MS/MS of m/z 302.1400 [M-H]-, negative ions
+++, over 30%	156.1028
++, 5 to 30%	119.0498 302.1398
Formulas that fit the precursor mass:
C17H21NO4 (+0.7 ppm), C7H20ClF2N9 (-8.4 ppm), C15H20F3NO2 (+8.8 ppm); 23 CHNOPSFCl formulas within 10 ppm
Formula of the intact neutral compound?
C17H21NO4
Assign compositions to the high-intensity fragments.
156.1028 C8H14NO2-, 119.0498 C8H7O-
Which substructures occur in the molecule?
carboxylic acid; amide; benzene ring; piperidine
Annotated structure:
O=C(O)CCC1CCCN(C(=O)C2COc3ccccc32)C1
Instrument:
Bruker timsTOF Pro 2
CE:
stepped 20/40/60 eV
CCS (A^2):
183.3
